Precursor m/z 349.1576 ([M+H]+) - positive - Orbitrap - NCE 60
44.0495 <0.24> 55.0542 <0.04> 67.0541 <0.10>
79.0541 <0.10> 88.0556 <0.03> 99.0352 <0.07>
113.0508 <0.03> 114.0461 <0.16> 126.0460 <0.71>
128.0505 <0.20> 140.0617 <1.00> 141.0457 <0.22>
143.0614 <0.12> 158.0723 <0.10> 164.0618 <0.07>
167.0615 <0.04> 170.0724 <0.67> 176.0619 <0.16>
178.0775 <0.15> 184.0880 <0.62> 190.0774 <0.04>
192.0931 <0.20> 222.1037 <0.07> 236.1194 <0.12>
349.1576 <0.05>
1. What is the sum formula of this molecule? C16H18F2N6O
2. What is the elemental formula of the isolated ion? C16H19F2N6O+
3. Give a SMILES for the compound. CCc1nc(N2CC3CN(c4ncc(F)cn4)CC3C2)[nH]c(=O)c1F
